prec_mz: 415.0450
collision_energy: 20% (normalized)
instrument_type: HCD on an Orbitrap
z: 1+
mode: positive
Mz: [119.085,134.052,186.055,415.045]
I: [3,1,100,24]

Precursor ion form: [M+H]+. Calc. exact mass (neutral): 414.0379. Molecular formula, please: C20H16BrFN2O2. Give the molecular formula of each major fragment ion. 186.055 C11H8NO2+. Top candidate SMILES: Cn1cc(C(=O)NC2CC2c2ccc(Br)c(F)c2)c2ccccc2c1=O. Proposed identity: N-[(1R,2S)-2-(4-bromo-3-fluorophenyl)cyclopropyl]-2-methyl-1-oxo-1,2-dihydroisoquinoline-4-carboxamide.
